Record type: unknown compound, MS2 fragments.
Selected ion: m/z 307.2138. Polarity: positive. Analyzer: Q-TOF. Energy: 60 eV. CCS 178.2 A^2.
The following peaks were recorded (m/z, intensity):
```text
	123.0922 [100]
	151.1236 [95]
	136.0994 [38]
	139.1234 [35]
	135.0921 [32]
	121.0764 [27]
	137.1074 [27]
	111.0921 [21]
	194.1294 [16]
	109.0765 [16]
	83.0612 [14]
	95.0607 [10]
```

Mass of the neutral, [M+H]+ basis: 307.2138 - 1.0073 = 306.2065 Da
Candidates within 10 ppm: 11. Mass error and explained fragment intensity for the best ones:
C9H26N10S +0.9 ppm, 79%
C16H26N4O2 +3.1 ppm, 97%
C11H27ClN8 +5.9 ppm, 17%
C9H23FN10O +8.1 ppm, 83%
C11H24F2N8 -8.7 ppm, 79%
The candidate C16H26N4O2 wins on explained fragment intensity; error +3.1 ppm, RDBE 6.
Reading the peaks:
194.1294 C10H16N3O+, loss of C6H11NO
151.1236 C9H15N2+, loss of C7H12N2O2
139.1234 C8H15N2+, loss of C8H12N2O2
137.1074 C8H13N2+, loss of C8H14N2O2
136.0994 C8H12N2+, loss of C8H15N2O2
135.0921 C8H11N2+, loss of C8H16N2O2
123.0922 C7H11N2+, loss of C9H16N2O2
121.0764 C7H9N2+, loss of C9H18N2O2
111.0921 C6H11N2+, loss of C10H16N2O2
Note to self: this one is CCc1nn(C)c(CC)c1CNC(=O)NC1CC2CCC1O2, C16H26N4O2.
